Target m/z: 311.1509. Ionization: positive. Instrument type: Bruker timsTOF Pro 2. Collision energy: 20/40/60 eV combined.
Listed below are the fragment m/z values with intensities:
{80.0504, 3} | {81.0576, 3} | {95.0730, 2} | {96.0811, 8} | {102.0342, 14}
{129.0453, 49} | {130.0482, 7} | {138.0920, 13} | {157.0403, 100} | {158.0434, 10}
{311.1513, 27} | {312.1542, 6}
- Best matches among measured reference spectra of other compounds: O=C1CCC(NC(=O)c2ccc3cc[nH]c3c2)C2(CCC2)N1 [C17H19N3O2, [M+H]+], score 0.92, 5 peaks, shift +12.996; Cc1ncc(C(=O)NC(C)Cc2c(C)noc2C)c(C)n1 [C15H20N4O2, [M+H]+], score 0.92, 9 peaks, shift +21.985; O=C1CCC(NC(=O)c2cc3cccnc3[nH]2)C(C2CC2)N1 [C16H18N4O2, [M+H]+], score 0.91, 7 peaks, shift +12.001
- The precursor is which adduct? [M+H]+
- Which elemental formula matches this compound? C17H18N4O2
- Which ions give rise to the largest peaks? 157.0403 C9H5N2O+; 138.0920 C8H12NO+; 129.0453 C8H5N2+; 102.0342 C7H4N+; 96.0811 C6H10N+
- Annotated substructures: amide, benzene ring
- Annotation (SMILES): Cc1noc(C)c1C(C)CNC(=O)c1ccc2nccnc2c1
